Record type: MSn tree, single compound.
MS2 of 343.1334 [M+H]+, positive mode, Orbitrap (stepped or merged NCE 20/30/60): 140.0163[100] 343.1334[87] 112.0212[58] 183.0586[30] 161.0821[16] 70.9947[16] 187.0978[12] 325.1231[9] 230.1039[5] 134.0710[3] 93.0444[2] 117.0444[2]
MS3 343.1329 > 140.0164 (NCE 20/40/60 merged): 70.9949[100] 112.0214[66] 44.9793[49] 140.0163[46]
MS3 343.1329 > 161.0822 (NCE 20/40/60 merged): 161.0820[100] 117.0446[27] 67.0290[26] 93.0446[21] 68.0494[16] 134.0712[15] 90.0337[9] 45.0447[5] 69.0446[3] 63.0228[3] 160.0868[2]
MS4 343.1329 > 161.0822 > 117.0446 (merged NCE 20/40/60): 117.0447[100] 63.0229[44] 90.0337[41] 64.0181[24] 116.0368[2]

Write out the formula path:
C16H19N6OS+ -(C10H13N5)-> C6H6NOS+
C16H19N6OS+ -(C8H10N2OS)-> C8H9N4+ -(CH4N2)-> C7H5N2+
{"formula": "C16H18N6OS", "smiles": "Cc1nc(C)c(C(=O)NCCNc2cc(-n3cccc3)ncn2)s1"}
